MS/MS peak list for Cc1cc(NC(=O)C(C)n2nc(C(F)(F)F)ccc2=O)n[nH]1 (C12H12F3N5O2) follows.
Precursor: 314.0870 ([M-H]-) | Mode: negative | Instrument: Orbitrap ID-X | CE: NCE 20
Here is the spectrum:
121.040 [59][C6H5N2O-] 122.035 [397][C5H4N3O-] 149.009 [203] 191.043 [999] 314.086 [43][C12H11F3N5O2-]
